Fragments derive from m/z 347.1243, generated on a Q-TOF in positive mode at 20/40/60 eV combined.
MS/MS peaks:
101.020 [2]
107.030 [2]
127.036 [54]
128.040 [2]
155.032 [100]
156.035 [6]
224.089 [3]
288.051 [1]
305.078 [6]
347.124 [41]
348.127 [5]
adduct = [M+H]+
neutral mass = 346.1163
candidate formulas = C13H14F4N6O (+1.4 ppm), C15H20F2N2O3S (+2.2 ppm), C12H25Cl2FN4S (+2.7 ppm); 90 CHNOPSFCl formulas within 10 ppm
formula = C15H20F2N2O3S
precursor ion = C15H21F2N2O3S+
fragments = 305.078 C12H15F2N2O3S+; 224.089 C12H12F2NO+; 127.036 C7H5F2+
smiles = FC(F)c1ccc(C(=O)N2CCC(S(=O)(=O)NC(C)C)C2)cc1
